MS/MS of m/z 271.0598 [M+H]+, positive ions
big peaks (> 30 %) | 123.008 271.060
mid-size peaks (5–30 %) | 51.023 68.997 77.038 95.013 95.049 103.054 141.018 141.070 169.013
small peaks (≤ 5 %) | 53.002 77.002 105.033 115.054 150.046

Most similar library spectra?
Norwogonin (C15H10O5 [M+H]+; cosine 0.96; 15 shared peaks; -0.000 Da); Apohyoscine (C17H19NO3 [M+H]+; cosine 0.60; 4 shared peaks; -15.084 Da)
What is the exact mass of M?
270.0528
So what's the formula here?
C15H10O5
Assign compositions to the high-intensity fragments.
77.038 C6H5+
Biosynthetic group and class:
Shikimates and Phenylpropanoids; Flavonoids; Flavones
Molecular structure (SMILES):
O=c1cc(-c2ccccc2)oc2cc(O)c(O)c(O)c12
Identified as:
baicalein
What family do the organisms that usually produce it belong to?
Lamiaceae
Instrument:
Orbitrap ID-X, MSn scans merged into one pseudo-MS2
Collision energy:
merged NCE 20/40/60
